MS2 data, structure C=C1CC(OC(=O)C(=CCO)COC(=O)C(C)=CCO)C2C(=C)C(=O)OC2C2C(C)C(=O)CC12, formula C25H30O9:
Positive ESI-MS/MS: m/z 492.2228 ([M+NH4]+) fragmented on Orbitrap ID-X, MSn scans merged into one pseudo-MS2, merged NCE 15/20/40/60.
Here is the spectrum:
53.0386 [14] "C4H5+"; 81.0335 [10] "C5H5O+"; 91.0542 [8] "C7H7+"; 128.0621 [10] "C10H8+"; 129.0699 [8] "C10H9+"; 141.0700 [8] "C11H9+"; 143.0856 [10] "C11H11+"; 157.1012 [9] "C12H13+"; 171.1171 [12] "C13H15+"; 195.0655 [12] "C10H11O4+"
199.1121 [22] "C14H15O+"; 217.1228 [8] "C14H17O2+"; 227.1072 [11] "C15H15O2+"; 245.1176 [100] "C15H17O3+"; 359.1491 [53] "C20H23O6+"; 457.1856 [28] "C25H29O8+"
